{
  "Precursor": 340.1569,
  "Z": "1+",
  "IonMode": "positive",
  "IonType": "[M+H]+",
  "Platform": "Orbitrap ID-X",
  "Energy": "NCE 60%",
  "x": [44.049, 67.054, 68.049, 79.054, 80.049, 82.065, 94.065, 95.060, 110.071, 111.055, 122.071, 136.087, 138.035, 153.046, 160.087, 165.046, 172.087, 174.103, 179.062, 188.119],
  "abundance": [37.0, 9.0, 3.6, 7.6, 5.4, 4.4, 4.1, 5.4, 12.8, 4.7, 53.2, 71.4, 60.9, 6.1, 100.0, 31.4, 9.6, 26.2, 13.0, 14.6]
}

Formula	C18H18FN5O
Groups	aniline nitrogen, benzene ring, pyrrolidine, pyrimidine, aryl fluoride
Name	6-fluoro-2-[5-(4-methylpyrimidin-2-yl)-octahydropyrrolo[3,4-c]pyrrol-2-yl]-1,3-benzoxazole
Smiles	Cc1ccnc(N2CC3CN(c4nc5ccc(F)cc5o4)CC3C2)n1
